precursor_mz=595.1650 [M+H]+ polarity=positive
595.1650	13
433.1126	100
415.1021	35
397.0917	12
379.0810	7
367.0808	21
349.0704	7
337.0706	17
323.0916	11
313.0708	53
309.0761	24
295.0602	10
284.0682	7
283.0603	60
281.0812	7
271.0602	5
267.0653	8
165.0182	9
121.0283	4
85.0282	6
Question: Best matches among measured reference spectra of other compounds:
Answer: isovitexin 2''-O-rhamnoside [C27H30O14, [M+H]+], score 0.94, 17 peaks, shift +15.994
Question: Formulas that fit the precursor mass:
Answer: C27H30O15 (-1.3 ppm), C41H23FN2S (+1.9 ppm), C21H40Cl2F3O7PS (+2.6 ppm), C19H22F4N10O8 (+3.2 ppm); 450 CHNOPSFCl formulas within 5 ppm
Question: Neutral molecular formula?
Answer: C27H30O15
Question: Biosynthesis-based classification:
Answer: Shikimates and Phenylpropanoids > Flavonoids > Flavones
Question: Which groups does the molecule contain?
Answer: phenol; alcohol; glycoside; benzene ring
Question: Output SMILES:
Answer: O=c1cc(-c2ccc(O)cc2)oc2cc(O)c(C3OC(CO)C(O)C(O)C3OC3OC(CO)C(O)C(O)C3O)c(O)c12
Question: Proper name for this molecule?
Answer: Meloside A
Question: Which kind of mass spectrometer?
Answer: Orbitrap ID-X, MSn scans merged into one pseudo-MS2
Question: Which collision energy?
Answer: merged NCE 15/20/30/40/60
